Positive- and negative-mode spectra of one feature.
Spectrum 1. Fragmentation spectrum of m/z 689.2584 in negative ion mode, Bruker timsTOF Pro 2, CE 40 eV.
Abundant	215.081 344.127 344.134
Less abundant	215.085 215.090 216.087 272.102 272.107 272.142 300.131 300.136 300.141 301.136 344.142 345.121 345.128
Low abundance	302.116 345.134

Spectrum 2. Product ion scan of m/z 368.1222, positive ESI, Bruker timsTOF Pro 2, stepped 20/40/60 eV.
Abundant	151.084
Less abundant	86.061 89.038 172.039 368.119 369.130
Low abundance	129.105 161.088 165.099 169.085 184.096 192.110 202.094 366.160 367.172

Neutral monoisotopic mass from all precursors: 345.1328 from 689.2584 as [2M-H]-, 345.1330 from 368.1222 as [M+Na]+.
Formula: C17H19N3O5
Fragments: from the [2M-H]- precursor, 344.127 C17H18N3O5-, 302.116 C15H16N3O4-, 300.136 C16H18N3O3-, 272.142 C15H18N3O2-, 215.081 C12H11N2O2-
Smiles: CC(=O)NCCN(C(=O)c1ccc(-c2cnco2)cc1)C(C)C(=O)O
